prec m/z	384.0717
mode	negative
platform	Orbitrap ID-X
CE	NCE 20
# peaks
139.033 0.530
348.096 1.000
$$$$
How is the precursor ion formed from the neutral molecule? [M+Cl]-. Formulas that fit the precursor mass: C10H11F4N9O (+0.1 ppm), C14H21ClFN3O2S (-1.2 ppm), C15H19N5OS2 (-2.3 ppm), C15H22ClFNO3P (+3.8 ppm); 42 CHNOPSFCl formulas within 5 ppm. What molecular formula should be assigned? C15H19N5OS2. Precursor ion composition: C15H19ClN5OS2-. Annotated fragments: 348.096 C15H18N5OS2-, 139.033 C6H7N2S-. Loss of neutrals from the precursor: ClH (hydrogen chloride) to 348.096. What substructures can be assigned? urea; piperidine; thiazole. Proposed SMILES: O=C(Nc1nc(C2CC2)cs1)NC1CCN(c2nccs2)CC1.
